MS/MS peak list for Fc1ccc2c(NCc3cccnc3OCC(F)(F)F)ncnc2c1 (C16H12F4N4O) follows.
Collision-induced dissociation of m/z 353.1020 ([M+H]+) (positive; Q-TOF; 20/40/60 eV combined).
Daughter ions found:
strong	92.050,190.048,353.103
medium	110.040,162.053
weak	65.039,142.047
Ion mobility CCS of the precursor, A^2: 171.8
